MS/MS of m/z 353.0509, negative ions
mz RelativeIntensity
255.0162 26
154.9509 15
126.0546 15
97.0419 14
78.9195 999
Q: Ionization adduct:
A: [M-H]-
Q: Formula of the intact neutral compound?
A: C15H19BrN2O3
Q: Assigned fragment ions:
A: 78.9195 Br-
Q: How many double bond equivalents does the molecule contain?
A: 7
Q: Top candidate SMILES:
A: CC(NC(=O)CN1CCC(C(=O)O)C1)c1ccc(Br)cc1
Q: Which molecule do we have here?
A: 1-({[1-(4-bromophenyl)ethyl]carbamoyl}methyl)pyrrolidine-3-carboxylic acid
Q: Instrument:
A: Bruker timsTOF Pro 2
Q: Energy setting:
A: 60 eV
Q: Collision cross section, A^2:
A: 177.0
